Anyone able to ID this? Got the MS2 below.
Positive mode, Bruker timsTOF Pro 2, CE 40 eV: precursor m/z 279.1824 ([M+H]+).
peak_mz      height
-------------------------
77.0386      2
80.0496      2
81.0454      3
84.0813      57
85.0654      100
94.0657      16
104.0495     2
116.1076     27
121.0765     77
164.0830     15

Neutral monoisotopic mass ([M+H]+): 279.1824 - 1.0073 = 278.1751 Da
10 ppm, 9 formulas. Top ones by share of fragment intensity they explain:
C11H23FN4O3 -1.1 ppm, 72%
C14H22N4O2 +3.0 ppm, 100%
C9H23ClN8 +6.1 ppm, 66%
C9H20F2N8 -10.0 ppm, 68%
best_formula=C14H22N4O2 ppm_error=+3.0 rdbe=6
Identify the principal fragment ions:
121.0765 C7H9N2+, loss of C7H14N2O2
116.1076 C6H14NO+, loss of C8H9N3O
94.0657 C6H8N+, loss of C8H15N3O2
85.0654 C5H9O+, loss of C9H14N4O
84.0813 C5H10N+, loss of C9H13N3O2
Cleaved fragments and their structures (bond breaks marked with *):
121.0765 *C1CCc2[nH]ncc2C1
116.1076 *N(C)C1CC(OC)C1
85.0654 *C1CC(OC)C1
84.0813 *C1CC(N(*)C)C1
What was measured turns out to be COC1CC(N(C)C(=O)NC2CCc3[nH]ncc3C2)C1, i.e. C14H22N4O2.
